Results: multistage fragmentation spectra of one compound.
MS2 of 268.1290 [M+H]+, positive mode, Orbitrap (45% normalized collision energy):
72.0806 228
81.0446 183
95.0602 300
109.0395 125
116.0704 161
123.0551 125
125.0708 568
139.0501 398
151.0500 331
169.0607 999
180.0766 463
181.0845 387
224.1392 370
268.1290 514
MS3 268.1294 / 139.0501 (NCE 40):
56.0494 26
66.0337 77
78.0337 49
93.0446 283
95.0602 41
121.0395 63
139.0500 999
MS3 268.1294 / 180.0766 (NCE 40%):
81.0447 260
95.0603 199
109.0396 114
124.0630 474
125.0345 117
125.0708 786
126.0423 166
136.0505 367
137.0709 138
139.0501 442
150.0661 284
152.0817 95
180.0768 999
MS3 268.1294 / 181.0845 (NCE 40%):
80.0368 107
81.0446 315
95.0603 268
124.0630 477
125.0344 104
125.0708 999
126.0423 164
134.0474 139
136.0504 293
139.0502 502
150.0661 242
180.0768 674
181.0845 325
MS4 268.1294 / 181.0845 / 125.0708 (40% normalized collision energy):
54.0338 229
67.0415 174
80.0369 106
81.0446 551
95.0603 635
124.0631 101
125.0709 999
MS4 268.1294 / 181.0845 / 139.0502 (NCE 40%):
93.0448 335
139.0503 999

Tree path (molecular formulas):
C12H18N3O4+, minus C6H11NO2 gives C6H7N2O2+
C12H18N3O4+, minus C4H8O2 gives C8H10N3O2+
C12H18N3O4+, minus C4H7O2 gives C8H11N3O2+, minus C2H2NO gives C6H9N2O+
C12H18N3O4+, minus C4H7O2 gives C8H11N3O2+, minus C2H4N gives C6H7N2O2+
FORMULA	C12H17N3O4
SMILES	CCCN(CC(=O)O)C(=O)c1cnc2n1CCOC2
